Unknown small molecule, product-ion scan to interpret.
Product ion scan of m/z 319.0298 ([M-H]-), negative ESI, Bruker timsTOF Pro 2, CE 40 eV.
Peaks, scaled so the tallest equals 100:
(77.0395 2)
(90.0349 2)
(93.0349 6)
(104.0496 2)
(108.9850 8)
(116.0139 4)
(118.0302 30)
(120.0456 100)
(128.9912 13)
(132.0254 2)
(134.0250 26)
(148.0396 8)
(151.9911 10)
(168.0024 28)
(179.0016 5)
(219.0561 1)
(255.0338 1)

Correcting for [M-H]-, the parent compound comes out at 319.0298 + 1.0073 = 320.0371 Da.
Entry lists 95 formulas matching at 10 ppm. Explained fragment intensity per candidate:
C11H11F2N2O5P -0.9 ppm, 100%
C12H11ClF2N2O4 -1.5 ppm, 100%
C15H10ClFN2O3 +2.1 ppm, 100%
C14H10FN2O4P +2.7 ppm, 100%
Fragment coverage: C15H10ClFN2O3 equals C11H11F2N2O5P. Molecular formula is C15H10ClFN2O3 (+2.1 ppm, RDBE 11).
Fragment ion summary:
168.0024 C8H4ClFN-, loss of C7H5NO3
134.0250 C7H4NO2-, loss of C8H5ClFNO
128.9912 C6H3ClF-, loss of C9H6N2O3
120.0456 C7H6NO-, loss of C8H3ClFNO2
118.0302 C7H4NO-, loss of C8H5ClFNO2
Parts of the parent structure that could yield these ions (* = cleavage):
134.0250 *n1c(=O)oc2ccccc21
128.9912 *c1ccc(Cl)cc1F
Annotated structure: N-(4-chloro-2-fluorophenyl)-2-(2-oxo-2,3-dihydro-1,3-benzoxazol-3-yl)acetamide (C15H10ClFN2O3), O=C(Cn1c(=O)oc2ccccc21)Nc1ccc(Cl)cc1F
